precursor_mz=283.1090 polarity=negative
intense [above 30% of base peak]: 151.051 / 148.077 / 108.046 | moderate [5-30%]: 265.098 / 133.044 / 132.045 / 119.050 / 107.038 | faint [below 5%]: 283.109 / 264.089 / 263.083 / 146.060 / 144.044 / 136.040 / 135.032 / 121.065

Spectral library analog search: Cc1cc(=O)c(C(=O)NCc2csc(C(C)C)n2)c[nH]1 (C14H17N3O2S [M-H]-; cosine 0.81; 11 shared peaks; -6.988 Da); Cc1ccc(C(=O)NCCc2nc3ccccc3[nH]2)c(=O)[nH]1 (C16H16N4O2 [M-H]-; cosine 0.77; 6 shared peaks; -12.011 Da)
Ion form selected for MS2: [M-H]-
Formula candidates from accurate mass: C16H16N2O3 (+0.6 ppm), C11H19F3N2OS (-2.6 ppm), C13H20ClF3O (+2.8 ppm), C14H21O4P (-5.2 ppm), C7H21N6O2PS (-7.6 ppm); 32 CHNOPSFCl formulas within 10 ppm
Which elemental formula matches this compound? C16H16N2O3
What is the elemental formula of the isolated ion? C16H15N2O3-
Top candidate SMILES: Cc1cc(=O)c(C(=O)N2CCc3ccc(O)cc3C2)c[nH]1
MS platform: Bruker timsTOF Pro 2
CE: 40 eV
Collision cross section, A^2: 170.3
